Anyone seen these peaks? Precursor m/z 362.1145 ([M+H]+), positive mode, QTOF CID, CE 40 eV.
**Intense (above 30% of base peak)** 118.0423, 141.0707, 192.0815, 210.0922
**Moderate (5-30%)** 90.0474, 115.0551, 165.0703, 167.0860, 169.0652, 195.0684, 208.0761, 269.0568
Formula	C20H15N3O4
Rdbe	15
Groups	amide; benzene ring; furan
Name	3-{[5-(furan-2-yl)-2-oxo-2,3-dihydro-1,3,4-oxadiazol-3-yl]methyl}-N-phenylbenzamide
Smiles	O=C(Nc1ccccc1)c1cccc(Cn2nc(-c3ccco3)oc2=O)c1
